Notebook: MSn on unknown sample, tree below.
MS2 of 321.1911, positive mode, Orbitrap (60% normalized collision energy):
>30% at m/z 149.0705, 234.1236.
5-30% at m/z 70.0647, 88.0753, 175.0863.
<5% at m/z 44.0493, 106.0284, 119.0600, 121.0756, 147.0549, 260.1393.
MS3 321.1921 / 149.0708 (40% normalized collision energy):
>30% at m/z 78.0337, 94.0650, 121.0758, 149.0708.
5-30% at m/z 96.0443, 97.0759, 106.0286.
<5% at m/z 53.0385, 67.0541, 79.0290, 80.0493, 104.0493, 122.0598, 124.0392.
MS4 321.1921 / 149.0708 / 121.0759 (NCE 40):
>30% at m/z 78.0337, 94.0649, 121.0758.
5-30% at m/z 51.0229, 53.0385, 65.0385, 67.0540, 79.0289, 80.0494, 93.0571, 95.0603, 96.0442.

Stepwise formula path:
C16H25N4O3+, minus C8H16N2O2 gives C8H9N2O+, minus CO gives C7H9N2+
Name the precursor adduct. [M+H]+. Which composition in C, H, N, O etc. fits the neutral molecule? C16H24N4O3. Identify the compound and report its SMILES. O=C(c1ccc(N2CCN(CCO)CC2)nc1)N1CCOCC1.
